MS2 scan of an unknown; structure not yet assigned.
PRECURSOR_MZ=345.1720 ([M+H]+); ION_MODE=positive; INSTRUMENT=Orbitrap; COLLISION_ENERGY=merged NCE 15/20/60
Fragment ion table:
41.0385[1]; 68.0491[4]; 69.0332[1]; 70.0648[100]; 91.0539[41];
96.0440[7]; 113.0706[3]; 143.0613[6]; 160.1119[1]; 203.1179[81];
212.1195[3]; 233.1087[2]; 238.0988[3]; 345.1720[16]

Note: [M+H]+ assumed; M = 345.1720 - 1.0073 = 344.1647 Da.
28 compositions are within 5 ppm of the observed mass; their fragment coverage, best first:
C18H21FN4O2 -0.4 ppm, 100%
C15H22F2N4O3 -3.7 ppm, 99%
C11H18F2N10O +4.1 ppm, 99%
C19H25N2O2P -1.9 ppm, 98%
Top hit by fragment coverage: C18H21FN4O2 [-0.4 ppm, RDBE 10]
Fragment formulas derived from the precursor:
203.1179 C12H15N2O+, loss of C6H7FN2O
143.0613 C6H8FN2O+, loss of C12H14N2O
96.0440 C5H6NO+, loss of C13H16FN3O
91.0539 C7H7+, loss of C11H15FN4O2; benzyl/tropylium
70.0648 C4H8N+, loss of C14H14FN3O2; pyrrolinium (proline/pyrrolidine immonium)
68.0491 C4H6N+, loss of C14H16FN3O2
Explained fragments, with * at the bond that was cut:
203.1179 *C1CCN(C(=O)NCc2ccccc2)C1
143.0613 *Oc1ncnc(CC)c1F
96.0440 *C(=O)N1CCC(*)C1
91.0539 *Cc1ccccc1
Identified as N1(C(=O)NCc2ccccc2)CCC(Oc2ncnc(CC)c2F)C1 (molecular formula C18H21FN4O2).
